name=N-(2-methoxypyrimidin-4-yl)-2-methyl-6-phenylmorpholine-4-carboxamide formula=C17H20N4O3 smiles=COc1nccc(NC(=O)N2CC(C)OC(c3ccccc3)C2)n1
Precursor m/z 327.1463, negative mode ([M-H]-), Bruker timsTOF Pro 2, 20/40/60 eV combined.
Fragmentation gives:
big peaks (>30%): m/z 327.1472; 124.0513
mid-size peaks (5-30%): m/z 176.1080; 132.0814; 109.0283
Ion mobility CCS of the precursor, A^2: 185.0
